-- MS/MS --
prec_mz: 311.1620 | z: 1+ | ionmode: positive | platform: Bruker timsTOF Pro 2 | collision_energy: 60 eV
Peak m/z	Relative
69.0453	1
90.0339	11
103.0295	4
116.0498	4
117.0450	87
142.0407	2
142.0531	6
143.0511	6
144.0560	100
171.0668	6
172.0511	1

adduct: [M+H]+
neutral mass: 310.1542
formula: C16H18N6O
name: N-[3-(1H-imidazol-1-yl)-2-methylpropyl]-6-(1H-pyrazol-1-yl)pyridine-2-carboxamide
smiles: CC(CNC(=O)c1cccc(-n2cccn2)n1)Cn1ccnc1
